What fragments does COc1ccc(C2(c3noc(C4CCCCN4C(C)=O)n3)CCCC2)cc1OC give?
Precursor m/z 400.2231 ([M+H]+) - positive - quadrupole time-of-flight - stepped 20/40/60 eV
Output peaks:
# 质荷比	相对强度 %	归属
84.0816	59	C5H10N+
107.0497	3	C7H7O+
122.0368	2	C5H4N3O+
126.0920	44	C7H12NO+
136.0522	4	C6H6N3O+
149.0604	3	C9H9O2+
151.0760	62	C9H11O2+
154.0870	35
164.0835	10	C8H10N3O+
175.0874	3	C10H11N2O+
201.1030	4	C12H13N2O+
205.1227	100	C13H17O2+
216.1266	13	C13H16N2O+
230.1184	24
231.1166	6
247.1448	75	C14H19N2O2+
